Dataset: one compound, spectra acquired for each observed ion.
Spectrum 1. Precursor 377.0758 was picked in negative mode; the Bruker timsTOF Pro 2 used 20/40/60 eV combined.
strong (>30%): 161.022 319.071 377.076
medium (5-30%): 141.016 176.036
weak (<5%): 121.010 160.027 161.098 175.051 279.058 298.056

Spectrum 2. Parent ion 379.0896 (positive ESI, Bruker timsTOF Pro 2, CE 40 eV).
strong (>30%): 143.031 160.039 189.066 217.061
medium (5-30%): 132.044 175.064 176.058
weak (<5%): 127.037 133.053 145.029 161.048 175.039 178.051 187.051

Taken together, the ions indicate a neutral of 378.0831 from 377.0758 as [M-H]-, 378.0823 from 379.0896 as [M+H]+.
FORMULA	C18H13F3N2O4
FRAGMENTS	from the [M+H]+ precursor, 217.061 C11H9N2O3+; 189.066 C10H9N2O2+; 160.039 C9H6NO2+; 143.031 C7H5F2O+; 132.044 C8H6NO+
SMILES	CN1C(=O)c2ccc(NC(=O)COc3ccc(C(F)(F)F)cc3)cc2C1=O
NAME	N-(2-methyl-1,3-dioxo-2,3-dihydro-1H-isoindol-5-yl)-2-[4-(trifluoromethyl)phenoxy]acetamide
